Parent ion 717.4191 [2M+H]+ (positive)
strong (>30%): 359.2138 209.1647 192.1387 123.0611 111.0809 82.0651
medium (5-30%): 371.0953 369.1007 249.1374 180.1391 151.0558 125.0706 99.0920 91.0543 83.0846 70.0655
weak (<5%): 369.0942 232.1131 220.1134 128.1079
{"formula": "C21H27FN2O2", "precursor_ion": "C42H55F2N4O4+", "smiles": "CCCC1CC1C(=O)N1CC2C(C1)C2NC(=O)CCc1ccccc1F", "instrument": "Bruker timsTOF Pro 2", "collision_energy": "60 eV", "ccs": "264.1"}
